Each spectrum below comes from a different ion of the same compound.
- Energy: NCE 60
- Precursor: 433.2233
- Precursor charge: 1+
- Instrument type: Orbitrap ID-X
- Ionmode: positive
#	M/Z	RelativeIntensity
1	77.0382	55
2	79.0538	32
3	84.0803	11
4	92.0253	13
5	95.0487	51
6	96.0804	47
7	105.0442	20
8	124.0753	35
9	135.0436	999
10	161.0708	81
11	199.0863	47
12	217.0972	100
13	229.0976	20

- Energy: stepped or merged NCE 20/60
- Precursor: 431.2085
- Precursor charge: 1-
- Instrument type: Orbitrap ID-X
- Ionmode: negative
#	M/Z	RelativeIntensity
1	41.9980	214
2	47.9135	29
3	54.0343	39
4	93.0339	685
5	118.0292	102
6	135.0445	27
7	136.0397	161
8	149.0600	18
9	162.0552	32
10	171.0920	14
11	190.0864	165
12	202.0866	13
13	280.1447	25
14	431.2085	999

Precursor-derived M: 432.2160 from 433.2233 as [M+H]+; 432.2158 from 431.2085 as [M-H]-.
Formula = C25H28N4O3
Fragments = from the [M+H]+ precursor, 217.0972 C12H13N2O2+; 161.0708 C9H9N2O+; 135.0436 C8H7O2+; 95.0487 C6H7O+; 77.0382 C6H5+
Smiles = COc1ccccc1C(=O)NC1CCN(C(=O)c2cc(-c3ccc(C)cc3C)n[nH]2)CC1
